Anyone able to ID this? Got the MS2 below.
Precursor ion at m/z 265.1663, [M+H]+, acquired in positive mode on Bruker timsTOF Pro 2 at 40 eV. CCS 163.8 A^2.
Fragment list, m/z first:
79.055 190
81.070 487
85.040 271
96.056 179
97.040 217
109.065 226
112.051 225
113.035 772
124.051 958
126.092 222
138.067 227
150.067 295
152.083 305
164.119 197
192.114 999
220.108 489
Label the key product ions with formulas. 220.108 C11H14N3O2+, 192.114 C10H14N3O+, 152.083 C7H10N3O+, 124.051 C5H6N3O+, 81.070 C6H9+
Which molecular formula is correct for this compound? C13H20N4O2
Output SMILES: CCOc1cncc(N2CC(C(N)=O)CCC2C)n1
